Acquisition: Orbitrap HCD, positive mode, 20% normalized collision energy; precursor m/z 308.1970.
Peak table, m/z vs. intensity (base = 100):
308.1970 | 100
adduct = [M+H]+
neutral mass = 307.1896
candidate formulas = C16H25N3O3 (+0.4 ppm), C9H25N9OS (-1.8 ppm), C13H26FN3O4 (-3.3 ppm), C14H30NO4P (-5.0 ppm); 7 CHNOPSFCl formulas within 5 ppm
formula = C16H25N3O3
smiles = CC(=O)Nc1ccc(OCC(O)CN2CCN(C)CC2)cc1
name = N-{4-[2-hydroxy-3-(4-methylpiperazin-1-yl)propoxy]phenyl}acetamide
